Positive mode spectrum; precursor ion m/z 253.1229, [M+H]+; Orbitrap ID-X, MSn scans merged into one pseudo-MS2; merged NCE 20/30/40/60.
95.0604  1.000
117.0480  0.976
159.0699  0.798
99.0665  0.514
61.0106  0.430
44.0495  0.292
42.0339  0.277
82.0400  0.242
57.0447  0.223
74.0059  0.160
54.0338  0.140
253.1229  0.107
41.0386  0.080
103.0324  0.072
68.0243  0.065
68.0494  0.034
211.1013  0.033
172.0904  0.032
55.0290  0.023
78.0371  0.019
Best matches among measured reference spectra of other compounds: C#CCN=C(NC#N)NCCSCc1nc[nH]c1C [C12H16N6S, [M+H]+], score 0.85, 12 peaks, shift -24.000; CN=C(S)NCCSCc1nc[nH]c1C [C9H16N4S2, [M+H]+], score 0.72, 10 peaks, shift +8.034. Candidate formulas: C10H16N6S (-0.4 ppm), C9H18ClFN4O (+1.2 ppm), C11H22Cl2N2 (-1.5 ppm); 10 CHNOPSFCl formulas within 5 ppm. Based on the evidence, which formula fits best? C10H16N6S. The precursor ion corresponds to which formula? C10H17N6S+. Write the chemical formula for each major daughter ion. 159.0699 C5H11N4S+; 117.0480 C4H9N2S+; 99.0665 C3H7N4+; 95.0604 C5H7N2+; 82.0400 C3H4N3+; 61.0106 C2H5S+; 44.0495 C2H6N+; 42.0339 C2H4N+. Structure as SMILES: CN=C(NC#N)NCCSCc1nc[nH]c1C. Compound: cimetidine.
